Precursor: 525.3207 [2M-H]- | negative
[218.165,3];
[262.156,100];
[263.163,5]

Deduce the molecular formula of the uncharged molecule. C14H21N3O2
Peak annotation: 262.156 C14H20N3O2-
Annotated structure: CC(C)c1nccc(N2CCCCC2CC(=O)O)n1
Instrument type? Bruker timsTOF Pro 2
Energy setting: 20 eV
CCS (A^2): 244.0
